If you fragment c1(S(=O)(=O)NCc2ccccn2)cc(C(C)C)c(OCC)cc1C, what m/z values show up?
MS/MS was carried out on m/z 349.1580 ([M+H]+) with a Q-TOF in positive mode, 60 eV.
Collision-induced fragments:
77.0387 (38, C6H5+), 79.0543 (36), 91.0545 (100, C7H7+), 92.0496 (53, C6H6N+), 93.0699 (30), 103.0544 (23, C8H7+), 105.0701 (91, C8H9+), 115.0545 (26, C9H7+), 116.0623 (43, C9H8+), 121.1015 (25, C9H13+), 131.0857 (23, C10H11+), 149.0965 (25, C10H13O+)
CCS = 189.2
